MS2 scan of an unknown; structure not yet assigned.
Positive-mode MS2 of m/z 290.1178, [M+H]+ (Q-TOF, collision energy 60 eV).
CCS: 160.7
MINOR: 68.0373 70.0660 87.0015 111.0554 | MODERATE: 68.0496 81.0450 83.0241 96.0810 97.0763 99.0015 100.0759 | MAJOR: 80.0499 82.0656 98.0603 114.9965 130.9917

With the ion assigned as [M+H]+, the free molecule has mass 290.1178 - 1.0073 = 289.1105.
Tolerance 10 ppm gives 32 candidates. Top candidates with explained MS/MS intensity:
C11H17ClFN5O -0.1 ppm, 67%
C10H17FN5O2P +0.5 ppm, 86%
C9H13F2N7O2 +2.2 ppm, 65%
C11H19N3O4S +3.1 ppm, 99%
C9H16FN7OS -5.5 ppm, 78%
Since C11H19N3O4S explains more fragment intensity than any rival, it was chosen (+3.1 ppm, RDBE 4).
Here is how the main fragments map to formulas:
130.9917 C3H3N2O2S+, loss of C8H17NO2
114.9965 C3H3N2OS+, loss of C8H17NO3
100.0759 C5H10NO+, loss of C6H10N2O3S
98.0603 C5H8NO+, loss of C6H12N2O3S
82.0656 C5H8N+, loss of C6H12N2O4S
80.0499 C5H6N+, loss of C6H14N2O4S
68.0496 C4H6N+, loss of C7H14N2O4S
Cleaved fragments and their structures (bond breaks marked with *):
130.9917 *n1nccc1S(*)(=O)=O
In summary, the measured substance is CCn1nccc1S(=O)(=O)N1CC(OC)CC1CO, of composition C11H19N3O4S.
Stereochemistry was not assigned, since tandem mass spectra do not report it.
